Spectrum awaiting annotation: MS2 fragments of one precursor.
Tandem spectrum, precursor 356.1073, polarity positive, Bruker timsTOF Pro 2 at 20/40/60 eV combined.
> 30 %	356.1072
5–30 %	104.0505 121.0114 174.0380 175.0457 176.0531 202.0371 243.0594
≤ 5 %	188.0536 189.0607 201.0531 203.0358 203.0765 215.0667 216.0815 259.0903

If [M+H]+ is correct, the neutral compound is 356.1073 - 1.0073 = 355.1000 Da.
Candidates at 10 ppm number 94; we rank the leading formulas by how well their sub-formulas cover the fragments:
C15H18FN3O4S -0.5 ppm, 100%
C11H17N9OS2 +0.8 ppm, 100%
C13H20F2NO6P +1.1 ppm, 100%
C12H16F3N3O6 +2.5 ppm, 100%
C18H17N3O3S +2.7 ppm, 100%
Fragments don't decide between C18H17N3O3S and C11H17N9OS2 here. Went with C18H17N3O3S (+2.7 ppm, RDBE 12).
Consistent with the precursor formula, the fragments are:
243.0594 C13H11N2OS+, loss of C5H7NO2
176.0531 C10H10NS+, loss of C8H8N2O3
175.0457 C10H9NS+, loss of C8H9N2O3
174.0380 C10H8NS+, loss of C8H10N2O3
104.0505 C7H6N+, loss of C11H12N2O3S
The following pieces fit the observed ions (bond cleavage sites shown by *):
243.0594 *c1nc(-c2ccccc2)sc1C(=O)N(*)C1CC1
176.0531 *c1sc(-c2ccccc2)nc1C
175.0457 *c1sc(-c2ccccc2)nc1C
174.0380 *c1sc(-c2ccccc2)nc1C
The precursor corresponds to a C18H17N3O3S species with structure Cc1nc(-c2ccccc2)sc1C(=O)N(C1CC1)C1CC(=O)NC1=O.
